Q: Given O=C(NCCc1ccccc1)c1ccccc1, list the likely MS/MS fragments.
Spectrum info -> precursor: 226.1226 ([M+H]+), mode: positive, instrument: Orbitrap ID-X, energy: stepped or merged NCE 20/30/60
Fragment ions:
53.0384 = 2
77.0383 = 4
79.0539 = 16
95.0488 = 24
103.0539 = 10
105.0332 = 100
105.0695 = 50
226.1229 = 18
